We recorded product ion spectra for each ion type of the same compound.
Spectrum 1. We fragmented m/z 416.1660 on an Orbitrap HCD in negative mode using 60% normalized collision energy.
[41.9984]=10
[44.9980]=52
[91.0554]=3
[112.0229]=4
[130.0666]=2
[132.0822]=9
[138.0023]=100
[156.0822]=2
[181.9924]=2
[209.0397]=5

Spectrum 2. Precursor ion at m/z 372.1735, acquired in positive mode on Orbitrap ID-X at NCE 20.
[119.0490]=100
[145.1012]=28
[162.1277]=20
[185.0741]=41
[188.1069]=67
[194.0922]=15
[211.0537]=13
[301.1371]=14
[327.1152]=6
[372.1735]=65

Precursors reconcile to 371.1678 from 416.1660 as [M+HCOO]-, 371.1662 from 372.1735 as [M+H]+.
formula: C20H25N3O2S
fragments: from the [M+H]+ precursor, 301.1371 C17H21N2OS+, 188.1069 C12H14NO+, 185.0741 C8H13N2OS+, 162.1277 C11H16N+, 145.1012 C11H13+
smiles: CCNC(=O)c1cc(NC(=O)N2CCCC2c2cccc(C)c2)c(C)s1
